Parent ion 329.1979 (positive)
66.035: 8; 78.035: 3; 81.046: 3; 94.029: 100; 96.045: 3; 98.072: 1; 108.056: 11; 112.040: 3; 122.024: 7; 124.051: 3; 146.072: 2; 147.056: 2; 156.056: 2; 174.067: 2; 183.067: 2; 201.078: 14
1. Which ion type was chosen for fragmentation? [M+H]+
2. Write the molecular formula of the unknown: C18H24N4O2
3. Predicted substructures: amide; pyridine; pyrazole
4. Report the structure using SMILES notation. C1CCCC1n1ncc(NC(=O)c2cccc(OC(C)C)n2)c1C
5. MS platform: Bruker timsTOF Pro 2
6. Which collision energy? 60 eV
7. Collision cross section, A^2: 188.1
